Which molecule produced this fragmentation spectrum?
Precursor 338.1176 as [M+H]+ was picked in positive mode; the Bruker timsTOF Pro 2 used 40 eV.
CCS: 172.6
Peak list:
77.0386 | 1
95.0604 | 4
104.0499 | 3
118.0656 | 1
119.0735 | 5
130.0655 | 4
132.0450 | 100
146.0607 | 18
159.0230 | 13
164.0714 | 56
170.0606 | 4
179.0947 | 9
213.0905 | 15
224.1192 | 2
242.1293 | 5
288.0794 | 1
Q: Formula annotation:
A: C15H19N3O4S
Q: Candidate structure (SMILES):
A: CCN(c1ccccc1C(=O)OC)S(=O)(=O)c1cn(C)c(C)n1
